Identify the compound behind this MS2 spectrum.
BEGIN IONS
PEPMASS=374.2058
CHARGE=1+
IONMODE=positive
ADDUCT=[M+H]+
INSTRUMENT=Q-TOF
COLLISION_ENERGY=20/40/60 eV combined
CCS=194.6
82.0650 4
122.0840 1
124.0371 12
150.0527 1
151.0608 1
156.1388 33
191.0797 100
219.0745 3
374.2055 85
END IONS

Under [M+H]+, neutral M equals 374.2058 - 1.0073 = 373.1985 Da.
Formula: C18H26F3N3O2, +2.2 ppm, RDBE 6 (one of 55 candidates at 10 ppm).
Interpretation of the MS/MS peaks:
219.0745 C9H10F3N2O+, loss of C9H17NO
191.0797 C8H10F3N2+, loss of C10H17NO2
156.1388 C9H18NO+, loss of C9H9F3N2O
82.0650 C5H8N+, loss of C13H19F3N2O2
The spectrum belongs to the C18H26F3N3O2 compound O=C(Cc1c(C)nn(CC(F)(F)F)c1C)N1CCC(C2CCOC2)CC1.
